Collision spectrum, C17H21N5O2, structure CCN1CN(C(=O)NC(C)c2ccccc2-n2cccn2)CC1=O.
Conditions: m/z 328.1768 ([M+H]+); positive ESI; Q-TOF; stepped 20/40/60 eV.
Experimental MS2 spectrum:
171.0929 <100%>
156.0688 <15%>
214.0980 <13%>
144.0813 <9%>
103.0548 <5%>
130.0639 <5%>
129.0580 <3%>
93.0455 <3%>
143.0736 <3%>
155.0620 <2%>
128.0542 <2%>
154.0659 <2%>
